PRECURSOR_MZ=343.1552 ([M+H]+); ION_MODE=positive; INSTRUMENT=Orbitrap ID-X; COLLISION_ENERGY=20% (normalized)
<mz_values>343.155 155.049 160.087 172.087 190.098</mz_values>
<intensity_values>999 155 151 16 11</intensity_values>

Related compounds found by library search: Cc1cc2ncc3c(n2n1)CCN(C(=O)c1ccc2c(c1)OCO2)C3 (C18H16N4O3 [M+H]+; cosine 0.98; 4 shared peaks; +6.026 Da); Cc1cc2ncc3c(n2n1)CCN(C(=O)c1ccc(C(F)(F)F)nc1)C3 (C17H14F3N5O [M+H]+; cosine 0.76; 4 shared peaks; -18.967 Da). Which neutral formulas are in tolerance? C21H18N4O (-0.4 ppm), C18H27FOS2 (-2.4 ppm), C10H20F6N4O2 (-3.3 ppm); 28 CHNOPSFCl formulas within 5 ppm. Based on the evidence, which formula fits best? C21H18N4O. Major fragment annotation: 160.087 C9H10N3+, 155.049 C11H7O+. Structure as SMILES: Cc1cc2ncc3c(n2n1)CCN(C(=O)c1cccc2ccccc12)C3.
